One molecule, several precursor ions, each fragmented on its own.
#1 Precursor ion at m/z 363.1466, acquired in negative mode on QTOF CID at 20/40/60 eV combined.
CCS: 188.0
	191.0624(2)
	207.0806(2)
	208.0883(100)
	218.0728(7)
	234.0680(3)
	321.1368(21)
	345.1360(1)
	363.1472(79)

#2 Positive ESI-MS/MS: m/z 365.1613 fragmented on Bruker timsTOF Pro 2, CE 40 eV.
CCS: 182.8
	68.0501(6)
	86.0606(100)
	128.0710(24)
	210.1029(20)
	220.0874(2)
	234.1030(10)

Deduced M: 364.1539 from 363.1466 as [M-H]-; 364.1540 from 365.1613 as [M+H]+.
Formula: C20H20N4O3
Fragmentation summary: from the [M-H]- precursor, 321.1368 C18H17N4O2-, 218.0728 C14H8N3-, 208.0883 C13H10N3-
Proposed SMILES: CC(=O)N1CC(O)CC1C(=O)Nc1ccccc1-c1nc2ccccc2[nH]1
